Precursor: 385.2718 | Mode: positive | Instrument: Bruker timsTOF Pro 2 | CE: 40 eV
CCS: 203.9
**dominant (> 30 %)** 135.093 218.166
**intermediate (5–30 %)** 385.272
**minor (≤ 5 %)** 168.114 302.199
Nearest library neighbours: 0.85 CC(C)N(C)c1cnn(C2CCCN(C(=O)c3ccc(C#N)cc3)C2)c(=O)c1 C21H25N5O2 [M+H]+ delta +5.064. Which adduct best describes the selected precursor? [M+H]+. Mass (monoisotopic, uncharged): 384.2638. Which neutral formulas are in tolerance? C20H36F4O2 (-1.6 ppm), C21H32N6O (+2.0 ppm), C21H40N2S2 (+3.2 ppm), C13H36N8O3S (+3.7 ppm), C21H37FN2OS (+9.0 ppm); 28 CHNOPSFCl formulas within 10 ppm. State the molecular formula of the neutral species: C21H32N6O. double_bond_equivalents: 9. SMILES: CC(C)N(C)c1cnn(C2CCCN(Cc3cc4n(n3)CCCC4)C2)c(=O)c1.
